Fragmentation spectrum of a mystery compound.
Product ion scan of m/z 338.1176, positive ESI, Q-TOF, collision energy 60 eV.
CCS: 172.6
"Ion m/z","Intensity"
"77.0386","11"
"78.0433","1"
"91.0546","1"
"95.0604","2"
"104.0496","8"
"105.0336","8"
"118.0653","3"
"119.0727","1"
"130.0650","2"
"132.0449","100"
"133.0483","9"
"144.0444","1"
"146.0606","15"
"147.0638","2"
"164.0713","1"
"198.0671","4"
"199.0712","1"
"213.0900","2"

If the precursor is [M+H]+, then M = 338.1176 - 1.0073 = 337.1103 Da.
Elemental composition C15H19N3O4S (+2.1 ppm, RDBE 8), picked from 68 formulas within 10 ppm.
Annotated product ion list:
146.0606 C9H8NO+, loss of C6H12N2O3S
132.0449 C8H6NO+, loss of C7H14N2O3S
118.0653 C8H8N+, loss of C7H12N2O4S
105.0336 C7H5O+, loss of C8H15N3O3S; benzoyl
104.0496 C7H6N+, loss of C8H14N2O4S
77.0386 C6H5+, loss of C9H15N3O4S; phenyl
Parts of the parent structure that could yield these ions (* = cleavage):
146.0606 *C(=O)c1ccccc1N(*)CC
118.0653 *c1ccccc1N(*)CC
105.0336 *C(=O)c1ccccc1*
77.0386 *c1ccccc1*
The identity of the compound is CCN(c1ccccc1C(=O)OC)S(=O)(=O)c1cn(C)c(C)n1, formula C15H19N3O4S.
